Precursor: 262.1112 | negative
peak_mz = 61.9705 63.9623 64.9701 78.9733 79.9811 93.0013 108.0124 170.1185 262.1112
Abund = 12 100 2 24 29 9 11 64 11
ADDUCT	[M-H]-
FORMULA	C11H21NO4S
SMILES	CCS(=O)(=O)NC(CC1CCCCC1)C(=O)O
INSTRUMENT	Orbitrap ID-X, MSn scans merged into one pseudo-MS2
COLLISION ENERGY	NCE 20/30/40/60 merged
